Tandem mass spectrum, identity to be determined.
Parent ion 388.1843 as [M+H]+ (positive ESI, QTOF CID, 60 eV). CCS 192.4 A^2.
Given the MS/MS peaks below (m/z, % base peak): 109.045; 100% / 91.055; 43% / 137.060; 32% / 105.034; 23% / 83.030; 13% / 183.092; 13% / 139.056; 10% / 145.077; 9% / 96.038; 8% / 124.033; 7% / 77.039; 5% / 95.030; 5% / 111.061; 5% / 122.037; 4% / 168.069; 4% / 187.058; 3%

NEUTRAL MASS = 387.1758
DIAGNOSTIC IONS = 77.039 = phenyl
FORMULA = C21H23F2N3O2
SMILES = COc1cccc(CN2CCC(c3c[nH]c4ncccc34)CC2)c1OC(F)F
